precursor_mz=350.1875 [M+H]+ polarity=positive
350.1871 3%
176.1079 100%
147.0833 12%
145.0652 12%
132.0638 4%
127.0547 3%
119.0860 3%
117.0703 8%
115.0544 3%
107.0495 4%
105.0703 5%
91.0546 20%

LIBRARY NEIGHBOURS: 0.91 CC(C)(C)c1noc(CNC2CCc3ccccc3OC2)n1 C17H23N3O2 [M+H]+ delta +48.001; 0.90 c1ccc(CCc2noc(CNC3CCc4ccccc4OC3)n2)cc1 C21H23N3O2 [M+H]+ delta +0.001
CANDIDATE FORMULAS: C10H26ClF2N7O2 (-0.7 ppm), C13H27F4N3OS (-2.5 ppm), C21H23N3O2 (+3.4 ppm); 37 CHNOPSFCl formulas within 10 ppm
FORMULA: C21H23N3O2
FRAGMENTS: 176.1079 C11H14NO+, 145.0652 C10H9O+, 91.0546 C7H7+
RDBE: 12
GROUPS: secondary amine, benzene ring
SMILES: Cc1ccccc1Cc1noc(CNC2CCc3ccccc3OC2)n1
INSTRUMENT: Bruker timsTOF Pro 2
COLLISION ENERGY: 20/40/60 eV combined
CCS: 186.3
